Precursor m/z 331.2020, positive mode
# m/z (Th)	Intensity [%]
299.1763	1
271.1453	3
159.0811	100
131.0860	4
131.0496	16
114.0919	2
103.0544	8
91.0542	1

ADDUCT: [M+H]+
NEUTRAL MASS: 330.1943
FORMULA: C19H26N2O3
FRAGMENTS: 159.0811 C11H11O+; 131.0860 C10H11+; 131.0496 C9H7O+; 103.0544 C8H7+
SMILES: CNC(=O)C1(COC)CCCN1C(=O)c1cccc(C2CCC2)c1
INSTRUMENT: Bruker timsTOF Pro 2
COLLISION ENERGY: 40 eV
CCS: 183.2
